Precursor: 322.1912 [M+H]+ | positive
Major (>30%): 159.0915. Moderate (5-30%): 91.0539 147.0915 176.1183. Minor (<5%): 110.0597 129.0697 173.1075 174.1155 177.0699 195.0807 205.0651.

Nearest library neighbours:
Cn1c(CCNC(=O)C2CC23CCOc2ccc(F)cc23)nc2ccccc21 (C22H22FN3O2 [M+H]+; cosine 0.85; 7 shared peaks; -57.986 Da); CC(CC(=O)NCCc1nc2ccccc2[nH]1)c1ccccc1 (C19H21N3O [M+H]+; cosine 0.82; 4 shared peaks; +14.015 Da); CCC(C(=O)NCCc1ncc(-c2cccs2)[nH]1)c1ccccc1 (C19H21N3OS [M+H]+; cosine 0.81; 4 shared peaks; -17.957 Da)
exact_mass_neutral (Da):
321.1841
Formulas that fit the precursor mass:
C12H24F5N3O (-0.1 ppm), C20H23N3O (-0.6 ppm), C12H27N5O3S (+1.4 ppm), C13H20FN9 (+4.2 ppm); 8 CHNOPSFCl formulas within 5 ppm
Chemical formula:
C20H23N3O
Ring/double-bond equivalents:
11
Top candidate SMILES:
Cc1cccn2cc(CCNC(=O)CCCc3ccccc3)nc12
MS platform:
Orbitrap ID-X
CE:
NCE 60%
